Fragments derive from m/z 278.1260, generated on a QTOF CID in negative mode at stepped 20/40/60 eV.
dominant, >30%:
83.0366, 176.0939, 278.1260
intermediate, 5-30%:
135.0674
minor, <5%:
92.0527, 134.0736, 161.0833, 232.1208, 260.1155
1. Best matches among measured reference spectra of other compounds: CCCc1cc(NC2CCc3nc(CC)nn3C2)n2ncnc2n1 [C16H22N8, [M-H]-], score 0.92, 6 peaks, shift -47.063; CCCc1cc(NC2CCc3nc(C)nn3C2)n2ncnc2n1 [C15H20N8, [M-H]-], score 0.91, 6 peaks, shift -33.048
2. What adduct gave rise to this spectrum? [M-H]-
3. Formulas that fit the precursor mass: C12H17N5O3 (+0.5 ppm), C10H16F3N5O (+9.2 ppm), C12H17F4N3 (-9.3 ppm); 13 CHNOPSFCl formulas within 10 ppm
4. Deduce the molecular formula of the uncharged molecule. C12H17N5O3
5. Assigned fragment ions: 232.1208 C11H14N5O-, 176.0939 C8H10N5-, 135.0674 C6H7N4-
6. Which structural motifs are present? carboxylic acid; alcohol; pyrimidine
7. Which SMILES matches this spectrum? CCCc1cc(NCC(C)(O)C(=O)O)n2ncnc2n1
